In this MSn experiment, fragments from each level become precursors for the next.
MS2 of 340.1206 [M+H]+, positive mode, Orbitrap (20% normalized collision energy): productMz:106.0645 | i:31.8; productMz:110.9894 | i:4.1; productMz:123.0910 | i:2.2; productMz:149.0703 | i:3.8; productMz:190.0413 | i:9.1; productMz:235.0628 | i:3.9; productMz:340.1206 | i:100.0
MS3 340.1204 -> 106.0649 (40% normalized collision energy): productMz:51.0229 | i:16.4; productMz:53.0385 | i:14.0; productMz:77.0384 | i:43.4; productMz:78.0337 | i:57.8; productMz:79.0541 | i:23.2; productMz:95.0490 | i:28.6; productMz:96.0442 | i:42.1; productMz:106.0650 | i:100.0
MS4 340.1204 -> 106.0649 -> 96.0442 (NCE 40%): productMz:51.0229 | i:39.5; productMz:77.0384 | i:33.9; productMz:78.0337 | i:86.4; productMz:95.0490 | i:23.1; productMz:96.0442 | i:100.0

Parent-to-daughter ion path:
C19H19ClN3O+ -(C12H11ClN2O)-> C7H8N+
FORMULA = C19H18ClN3O
SMILES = CC(NC(=O)Cc1cccn1-c1cccc(Cl)c1)c1cccnc1
